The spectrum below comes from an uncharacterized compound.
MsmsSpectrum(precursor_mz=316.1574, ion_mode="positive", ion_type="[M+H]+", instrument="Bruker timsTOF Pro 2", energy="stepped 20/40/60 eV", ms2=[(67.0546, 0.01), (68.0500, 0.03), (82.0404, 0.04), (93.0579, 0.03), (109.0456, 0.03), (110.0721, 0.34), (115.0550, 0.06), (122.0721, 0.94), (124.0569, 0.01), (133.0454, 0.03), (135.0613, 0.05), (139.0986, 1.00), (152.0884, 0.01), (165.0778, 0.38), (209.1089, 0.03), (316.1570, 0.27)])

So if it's [M+H]+, the molecule itself is 316.1574 - 1.0073 = 315.1501 Da.
Taking C16H18FN5O from the 34 candidates at 10 ppm (+1.9 ppm error, RDBE 10).
Which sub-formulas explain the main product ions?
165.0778 C7H9N4O+, loss of C9H10FN
135.0613 C9H8F+, loss of C7H11N5O
133.0454 C9H6F+, loss of C7H13N5O
82.0404 C3H4N3+, loss of C13H15FN2O
68.0500 C4H6N+, loss of C12H13FN4O
Annotation: O=C(NCc1nnc2n1CCC2)NC1(c2ccccc2F)CC1, C16H18FN5O
